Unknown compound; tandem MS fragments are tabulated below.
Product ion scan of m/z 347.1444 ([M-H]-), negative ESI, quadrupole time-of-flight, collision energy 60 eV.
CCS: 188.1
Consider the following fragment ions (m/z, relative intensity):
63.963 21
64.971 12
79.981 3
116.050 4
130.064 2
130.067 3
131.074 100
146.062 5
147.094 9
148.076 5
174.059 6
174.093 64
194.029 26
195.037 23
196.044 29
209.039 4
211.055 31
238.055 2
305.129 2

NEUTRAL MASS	348.1508
PRECURSOR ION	C18H23N2O3S-
FRAGMENTS	211.055 C9H11N2O2S-; 196.044 C9H10NO2S-; 195.037 C9H9NO2S-; 194.029 C9H8NO2S-; 174.093 C11H12NO-; 131.074 C9H9N-; 64.971 HO2S-; 63.963 O2S-
FORMULA	C18H24N2O3S
RDBE	8
GROUPS	amide; sulfonamide; benzene ring
SMILES	N1(C(C)=O)CCCc2ccc(S(=O)(=O)NCC3CC=CCC3)cc21
